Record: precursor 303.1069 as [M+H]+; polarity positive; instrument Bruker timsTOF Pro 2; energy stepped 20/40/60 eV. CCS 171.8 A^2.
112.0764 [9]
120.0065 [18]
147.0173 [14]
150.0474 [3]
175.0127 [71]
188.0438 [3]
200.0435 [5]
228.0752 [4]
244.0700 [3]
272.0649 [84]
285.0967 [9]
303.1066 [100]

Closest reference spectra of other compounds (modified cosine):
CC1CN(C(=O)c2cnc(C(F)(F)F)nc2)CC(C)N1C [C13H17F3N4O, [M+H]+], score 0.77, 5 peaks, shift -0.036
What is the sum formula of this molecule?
C12H13F3N4O2
Q: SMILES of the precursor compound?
CN1CC(NC(=O)c2cnc(C(F)(F)F)nc2)CCC1=O
